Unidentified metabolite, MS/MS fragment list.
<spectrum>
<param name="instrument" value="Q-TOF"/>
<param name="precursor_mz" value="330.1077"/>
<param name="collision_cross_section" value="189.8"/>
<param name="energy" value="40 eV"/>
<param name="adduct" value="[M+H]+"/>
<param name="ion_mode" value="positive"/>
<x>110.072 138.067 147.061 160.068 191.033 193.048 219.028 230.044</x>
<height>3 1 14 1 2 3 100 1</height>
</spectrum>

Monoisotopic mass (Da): 329.0998
What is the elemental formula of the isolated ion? C17H17FN3OS+
Identify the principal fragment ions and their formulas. 219.028 C12H8FOS+
The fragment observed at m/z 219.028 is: C12H8FOS+
The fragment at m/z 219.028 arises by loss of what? C5H9N3
Molecular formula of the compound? C17H16FN3OS
In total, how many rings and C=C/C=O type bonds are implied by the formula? 11
Identify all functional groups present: amide; benzene ring; thiophene; pyrazole; aryl fluoride
SMILES: c1(-c2cc(C(=O)Nc3cnn(CC)c3)sc2C)ccc(F)cc1
